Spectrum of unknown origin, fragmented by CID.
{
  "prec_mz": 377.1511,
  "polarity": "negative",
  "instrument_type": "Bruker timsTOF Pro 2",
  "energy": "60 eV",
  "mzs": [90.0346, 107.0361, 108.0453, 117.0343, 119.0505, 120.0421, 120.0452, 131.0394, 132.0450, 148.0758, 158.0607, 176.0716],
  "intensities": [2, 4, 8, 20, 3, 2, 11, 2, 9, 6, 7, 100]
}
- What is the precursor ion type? [M-H]-
- exact_mass_neutral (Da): 378.1580
- Which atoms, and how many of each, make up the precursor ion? C22H21N2O4-
- Proposed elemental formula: C22H22N2O4
- What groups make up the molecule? amide; lactam; benzene ring; furan
- Structure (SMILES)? CC(NC(=O)COc1cccc(N2CCCC2=O)c1)c1cc2ccccc2o1
